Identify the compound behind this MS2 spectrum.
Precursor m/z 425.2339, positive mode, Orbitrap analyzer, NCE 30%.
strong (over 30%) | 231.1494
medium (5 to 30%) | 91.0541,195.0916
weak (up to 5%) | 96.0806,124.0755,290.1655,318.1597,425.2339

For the [M+H]+ case the neutral comes to 425.2339 - 1.0073 = 424.2266 Da.
5 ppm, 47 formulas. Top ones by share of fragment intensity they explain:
C27H28N4O +0.7 ppm, 100%
C17H26F2N10O +1.7 ppm, 100%
C24H29FN4O2 -2.0 ppm, 100%
C25H33N2O2P -3.2 ppm, 99%
Rather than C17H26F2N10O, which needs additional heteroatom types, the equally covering C27H28N4O is selected (+0.7 ppm, RDBE 16).
Assigned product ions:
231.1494 C14H19N2O+, loss of C13H10N2
195.0916 C13H11N2+, loss of C14H18N2O
91.0541 C7H7+, loss of C20H22N4O; benzyl/tropylium
So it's O=C(NCc1ccccc1)C(C1CCNCC1)n1c(-c2ccccc2)nc2ccccc21, which fits C27H28N4O.
